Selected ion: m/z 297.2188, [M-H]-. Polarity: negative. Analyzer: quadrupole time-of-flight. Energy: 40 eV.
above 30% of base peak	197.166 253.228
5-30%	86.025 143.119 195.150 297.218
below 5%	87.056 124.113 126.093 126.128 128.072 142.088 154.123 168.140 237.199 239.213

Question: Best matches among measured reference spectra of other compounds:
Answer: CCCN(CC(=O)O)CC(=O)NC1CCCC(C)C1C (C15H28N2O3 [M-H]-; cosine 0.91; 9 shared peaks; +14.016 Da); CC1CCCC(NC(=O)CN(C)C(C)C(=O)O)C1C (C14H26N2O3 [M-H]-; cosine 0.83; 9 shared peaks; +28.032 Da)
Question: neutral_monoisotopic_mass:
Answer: 298.2256
Question: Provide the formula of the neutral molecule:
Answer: C16H30N2O3
Question: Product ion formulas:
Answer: 253.228 C15H29N2O-, 197.166 C11H21N2O-, 195.150 C11H19N2O-
Question: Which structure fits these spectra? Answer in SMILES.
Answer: O=C(CN(CC(=O)O)C(C)CC)NC1CCCC(C)C1C
